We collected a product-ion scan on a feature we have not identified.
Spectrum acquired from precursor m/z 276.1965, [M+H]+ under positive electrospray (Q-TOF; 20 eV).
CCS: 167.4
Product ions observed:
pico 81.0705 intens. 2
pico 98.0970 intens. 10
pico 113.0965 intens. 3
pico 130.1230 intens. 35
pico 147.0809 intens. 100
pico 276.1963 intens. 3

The [M+H]+ assignment implies a neutral mass of 276.1965 - 1.0073 = 275.1892 Da.
Exam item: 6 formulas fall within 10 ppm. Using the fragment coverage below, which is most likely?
C14H26FNO3 -1.6 ppm, 32%
C17H25NO2 +2.5 ppm, 99%
C10H22FN7O +8.1 ppm, 32%
best_formula=C17H25NO2 ppm_error=+2.5 rdbe=6
Main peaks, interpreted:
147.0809 C10H11O+, loss of C7H15NO
130.1230 C7H16NO+, loss of C10H10O
98.0970 C6H12N+, loss of C11H14O2
Correct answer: COC1CCCC(NC2CCCc3c(O)cccc32)C1 with formula C17H25NO2
